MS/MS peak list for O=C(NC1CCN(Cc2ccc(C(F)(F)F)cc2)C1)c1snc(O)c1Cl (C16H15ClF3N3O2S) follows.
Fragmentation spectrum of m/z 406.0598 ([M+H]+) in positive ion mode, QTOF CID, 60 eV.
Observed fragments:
dominant (above 30% of base peak): [159.042 [C8H6F3+],109.045]
intermediate (5-30%): [139.035 [C8H5F2+],161.942 [C4HClNO2S+],119.029 [C8H4F+]]
Ion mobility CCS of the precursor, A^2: 190.9
